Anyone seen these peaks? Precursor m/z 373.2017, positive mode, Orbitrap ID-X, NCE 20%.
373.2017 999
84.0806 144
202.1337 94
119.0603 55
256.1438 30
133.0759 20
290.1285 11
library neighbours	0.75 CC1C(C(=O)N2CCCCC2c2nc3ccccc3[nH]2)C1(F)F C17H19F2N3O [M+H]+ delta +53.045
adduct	[M+H]+
formula	C23H24N4O
fragments	256.1438 C15H18N3O+; 202.1337 C12H16N3+; 119.0603 C7H7N2+; 84.0806 C5H10N+
smiles	O=C(CCn1ccc2ccccc21)N1CCCCC1c1nc2ccccc2[nH]1
name	1-[2-(1H-benzimidazol-2-yl)piperidin-1-yl]-3-(1H-indol-1-yl)propan-1-one
